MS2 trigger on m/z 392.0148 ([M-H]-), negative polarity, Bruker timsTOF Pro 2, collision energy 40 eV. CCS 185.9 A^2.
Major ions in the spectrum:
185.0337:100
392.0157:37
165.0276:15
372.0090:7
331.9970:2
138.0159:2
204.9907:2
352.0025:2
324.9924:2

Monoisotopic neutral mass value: 393.0217. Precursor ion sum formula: C17H9F3N3OS2-. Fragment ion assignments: 372.0090 C17H8F2N3OS2-. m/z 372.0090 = C17H8F2N3OS2-. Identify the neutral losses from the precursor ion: FH (hydrogen fluoride) to 372.0090. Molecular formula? C17H10F3N3OS2. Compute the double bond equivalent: 13. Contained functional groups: pyridine, thiophene, pyrimidine, trifluoromethyl. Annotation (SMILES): O=c1[nH]c(Cc2ccc(C(F)(F)F)cn2)nc2scc(-c3cccs3)c12.
